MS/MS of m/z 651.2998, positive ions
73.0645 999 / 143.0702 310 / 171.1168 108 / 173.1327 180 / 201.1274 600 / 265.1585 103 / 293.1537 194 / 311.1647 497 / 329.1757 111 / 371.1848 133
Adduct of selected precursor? [M+H]+. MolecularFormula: C33H46O13. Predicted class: Pentacarboxylic acids and derivatives. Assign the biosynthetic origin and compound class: Terpenoids; Diterpenoids; Colensane and Clerodane diterpenoids. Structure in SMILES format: CCC(C)(OC(C)=O)C(=O)OC1C(OC(C)=O)CC2C(C)(C3CC4C=COC4O3)C(C)CC(OC(C)=O)C2(COC(C)=O)C12CO2. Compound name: Clerodendrin b acetate. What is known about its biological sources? Volkameria inermis. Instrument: Orbitrap ID-X. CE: 20% (normalized).
